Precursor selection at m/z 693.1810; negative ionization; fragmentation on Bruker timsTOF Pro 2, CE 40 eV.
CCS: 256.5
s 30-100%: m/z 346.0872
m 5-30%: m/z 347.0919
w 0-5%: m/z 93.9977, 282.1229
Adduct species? [2M-H]-. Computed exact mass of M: 347.0940. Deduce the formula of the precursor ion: C32H33N6O8S2-. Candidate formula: C16H17N3O4S. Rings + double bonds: 10. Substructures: amide; sulfonamide; benzene ring; indole; furan. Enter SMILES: CCn1ccc2ccc(NC(=O)c3coc(S(=O)(=O)NC)c3)cc21.
